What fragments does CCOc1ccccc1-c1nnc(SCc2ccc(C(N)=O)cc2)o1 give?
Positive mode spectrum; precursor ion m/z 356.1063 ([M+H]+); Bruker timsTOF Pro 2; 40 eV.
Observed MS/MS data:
77.039 25 C6H5+
106.065 999 C7H8N+
118.042 49
134.061 574 C8H8NO+
149.006 65 C8H5OS+
Collision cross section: 174.2
